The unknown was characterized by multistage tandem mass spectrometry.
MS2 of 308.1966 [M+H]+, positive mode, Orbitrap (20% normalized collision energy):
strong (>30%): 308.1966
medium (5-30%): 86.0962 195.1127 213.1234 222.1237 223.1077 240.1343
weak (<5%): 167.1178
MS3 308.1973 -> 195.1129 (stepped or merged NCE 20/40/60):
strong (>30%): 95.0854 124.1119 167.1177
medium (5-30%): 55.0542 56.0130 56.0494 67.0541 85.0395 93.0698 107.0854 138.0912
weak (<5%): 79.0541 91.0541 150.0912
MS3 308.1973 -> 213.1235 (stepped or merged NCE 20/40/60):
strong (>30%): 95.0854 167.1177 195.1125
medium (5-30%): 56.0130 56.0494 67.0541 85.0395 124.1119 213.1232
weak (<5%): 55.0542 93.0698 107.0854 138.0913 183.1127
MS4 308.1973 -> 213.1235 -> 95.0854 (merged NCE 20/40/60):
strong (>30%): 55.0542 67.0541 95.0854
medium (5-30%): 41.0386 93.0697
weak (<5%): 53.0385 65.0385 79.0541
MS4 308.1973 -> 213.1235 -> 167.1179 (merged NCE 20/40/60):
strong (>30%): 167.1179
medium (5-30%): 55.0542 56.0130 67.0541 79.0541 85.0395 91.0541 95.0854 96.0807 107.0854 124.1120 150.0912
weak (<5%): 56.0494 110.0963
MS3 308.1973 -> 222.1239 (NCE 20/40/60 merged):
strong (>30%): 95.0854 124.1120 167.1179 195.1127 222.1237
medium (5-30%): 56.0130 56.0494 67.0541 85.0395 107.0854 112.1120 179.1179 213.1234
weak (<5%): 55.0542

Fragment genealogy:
C16H26N3O3+ -(C6H11NO)-> C10H15N2O2+
C16H26N3O3+ -(C5H10O)-> C11H16N3O2+
Q: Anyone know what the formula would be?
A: C16H25N3O3
Q: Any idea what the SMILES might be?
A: CC1CCCCC12NC(=O)N(CC(=O)NC1CCCC1)C2=O
